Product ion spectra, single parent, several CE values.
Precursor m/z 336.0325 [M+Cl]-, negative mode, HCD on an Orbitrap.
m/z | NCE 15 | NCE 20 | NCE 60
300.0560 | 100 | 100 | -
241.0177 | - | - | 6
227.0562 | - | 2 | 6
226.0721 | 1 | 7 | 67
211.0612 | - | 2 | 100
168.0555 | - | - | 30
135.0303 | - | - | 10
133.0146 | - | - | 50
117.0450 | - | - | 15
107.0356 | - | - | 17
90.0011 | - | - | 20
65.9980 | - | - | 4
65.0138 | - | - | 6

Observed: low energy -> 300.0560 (C13H10N5O2S-) base peak; high energy -> 211.0612 (C11H7N4O-) base peak.
Formula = C13H11N5O2S
Smiles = c1n[nH]c2nc(SCC(N)=O)n(-c3ccccc3)c(=O)c12
